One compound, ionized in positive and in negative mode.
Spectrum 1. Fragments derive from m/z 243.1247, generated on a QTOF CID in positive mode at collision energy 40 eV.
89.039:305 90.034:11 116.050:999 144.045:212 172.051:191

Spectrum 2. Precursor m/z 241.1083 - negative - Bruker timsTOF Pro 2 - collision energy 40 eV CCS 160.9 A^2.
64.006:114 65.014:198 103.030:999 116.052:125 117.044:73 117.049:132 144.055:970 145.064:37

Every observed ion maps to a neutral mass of 242.1174 from 243.1247 as [M+H]+, 242.1156 from 241.1083 as [M-H]-.
Formula	C13H14N4O
Fragments	from the [M+H]+ precursor, 172.051 C9H6N3O+
Smiles	O=C(NCC1CC1)c1cc(-c2ccncc2)[nH]n1
